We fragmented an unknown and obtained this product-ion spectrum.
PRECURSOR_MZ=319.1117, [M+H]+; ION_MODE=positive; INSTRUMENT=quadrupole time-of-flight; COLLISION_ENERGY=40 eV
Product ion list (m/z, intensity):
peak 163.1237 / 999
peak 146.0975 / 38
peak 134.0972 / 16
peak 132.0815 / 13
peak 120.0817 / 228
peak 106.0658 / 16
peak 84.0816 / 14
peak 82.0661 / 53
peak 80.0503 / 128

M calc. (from [M+H]+): 319.1117 - 1.0073 = 318.1044 Da
Formula: C16H18N2O3S, +1.9 ppm, RDBE 9 (one of 64 candidates at 10 ppm).
How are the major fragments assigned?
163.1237 C10H15N2+, loss of C6H4O3S
146.0975 C10H12N+, loss of C6H7NO3S
120.0817 C8H10N+, loss of C8H9NO3S
82.0661 C5H8N+, loss of C11H11NO3S
80.0503 C5H6N+, loss of C11H13NO3S
Pieces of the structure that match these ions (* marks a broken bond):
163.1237 *N1CCC(c2ccncc2)CC1
146.0975 *CCC(CC*)c1ccncc1
82.0661 *C1CCN(*)CC1
80.0503 *c1ccncc1
Answer: C16H18N2O3S, O=S(=O)(c1ccccc1O)N1CCC(c2ccncc2)CC1
